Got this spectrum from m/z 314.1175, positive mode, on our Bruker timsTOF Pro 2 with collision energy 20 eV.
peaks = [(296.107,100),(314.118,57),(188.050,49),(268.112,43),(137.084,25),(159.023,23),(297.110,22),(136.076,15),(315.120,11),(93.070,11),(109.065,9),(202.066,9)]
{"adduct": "[M+H]+", "neutral_mass": "313.1096", "candidate_formulas": "C13H25ClFNS2 (+0.4 ppm), C13H19N3O4S (+1.9 ppm), C14H20FN3S2 (+6.2 ppm), C8H17F2N7O2S (-9.7 ppm); 46 CHNOPSFCl formulas within 10 ppm", "formula": "C13H19N3O4S", "precursor_ion": "C13H20N3O4S+", "smiles": "Cc1cnn(C)c1S(=O)(=O)N1CCC2(CC1)CC2C(=O)O"}
